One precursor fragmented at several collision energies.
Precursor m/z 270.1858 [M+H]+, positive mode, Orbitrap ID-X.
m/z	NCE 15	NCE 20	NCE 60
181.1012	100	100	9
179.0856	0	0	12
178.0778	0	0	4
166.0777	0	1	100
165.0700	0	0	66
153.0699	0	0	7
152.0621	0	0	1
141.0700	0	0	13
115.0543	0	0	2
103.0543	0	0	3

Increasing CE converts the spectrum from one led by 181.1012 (C14H13+) to one led by 166.0777 (C13H10+).
Q: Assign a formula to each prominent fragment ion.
181.1012 C14H13+; 179.0856 C14H11+; 166.0777 C13H10+; 165.0700 C13H9+
Composition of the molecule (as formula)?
C18H23NO
Compound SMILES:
Cc1ccccc1C(OCCN(C)C)c1ccccc1
Name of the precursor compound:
Lopac-O-3752
